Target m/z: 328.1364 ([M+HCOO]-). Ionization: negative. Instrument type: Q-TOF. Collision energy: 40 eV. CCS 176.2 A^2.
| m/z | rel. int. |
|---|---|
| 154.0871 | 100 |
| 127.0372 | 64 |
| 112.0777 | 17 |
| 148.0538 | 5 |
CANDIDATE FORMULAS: C15H19F2NO2 (-0.7 ppm), C10H25N3O2S2 (-2.2 ppm), C8H19F2N7S (-3.1 ppm), C12H26ClNO2S (+3.2 ppm), C13H18F5N (+8.0 ppm); 19 CHNOPSFCl formulas within 10 ppm
FORMULA: C15H19F2NO2
RDBE: 6
SMILES: CC1(C)CC1C(=O)NCC(O)Cc1ccc(F)cc1F
NAME: (1S)-N-[3-(2,4-difluorophenyl)-2-hydroxypropyl]-2,2-dimethylcyclopropane-1-carboxamide
